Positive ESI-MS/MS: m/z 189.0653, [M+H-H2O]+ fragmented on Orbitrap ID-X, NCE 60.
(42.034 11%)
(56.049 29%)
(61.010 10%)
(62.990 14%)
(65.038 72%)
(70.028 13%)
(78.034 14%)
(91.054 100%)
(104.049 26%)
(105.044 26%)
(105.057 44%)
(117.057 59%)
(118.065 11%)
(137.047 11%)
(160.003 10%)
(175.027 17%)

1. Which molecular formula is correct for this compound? C10H10N2O3
2. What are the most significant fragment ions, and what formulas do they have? 137.047 C7H7NO2+; 118.065 C8H8N+; 117.057 C8H7N+; 105.057 C7H7N+; 105.044 C6H5N2+; 104.049 C7H6N+; 70.028 C3H4NO+; 56.049 C3H6N+
3. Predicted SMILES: O=C(O)c1cccc(N2CCNC2=O)c1
